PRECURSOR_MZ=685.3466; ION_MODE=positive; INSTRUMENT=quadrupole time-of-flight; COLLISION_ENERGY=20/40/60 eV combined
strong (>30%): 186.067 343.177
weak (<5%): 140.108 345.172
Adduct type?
[2M+H]+
Which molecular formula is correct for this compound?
C18H22N4O3
Interpreted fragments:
343.177 C18H23N4O3+; 186.067 C10H8N3O+
What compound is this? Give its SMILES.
Cc1cc(C(=O)N2CCCC(CC(=O)O)CC2)ccc1-n1cncn1
